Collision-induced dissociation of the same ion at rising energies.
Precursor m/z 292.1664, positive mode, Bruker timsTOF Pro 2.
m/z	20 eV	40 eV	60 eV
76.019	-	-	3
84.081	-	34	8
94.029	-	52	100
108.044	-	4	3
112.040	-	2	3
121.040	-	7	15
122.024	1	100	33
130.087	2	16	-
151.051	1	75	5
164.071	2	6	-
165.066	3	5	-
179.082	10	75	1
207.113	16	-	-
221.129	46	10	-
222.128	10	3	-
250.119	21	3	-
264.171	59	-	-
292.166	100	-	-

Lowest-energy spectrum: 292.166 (C15H22N3O3+) on top. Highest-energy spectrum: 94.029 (C5H4NO+) on top.
Question: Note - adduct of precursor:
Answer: [M+H]+
Question: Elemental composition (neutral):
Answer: C15H21N3O3
Question: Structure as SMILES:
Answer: CC(C)Oc1ccc(C(=O)N2CCCNC(=O)C2C)nc1
Question: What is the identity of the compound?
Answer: (3S)-3-methyl-4-[5-(propan-2-yloxy)pyridine-2-carbonyl]-1,4-diazepan-2-one
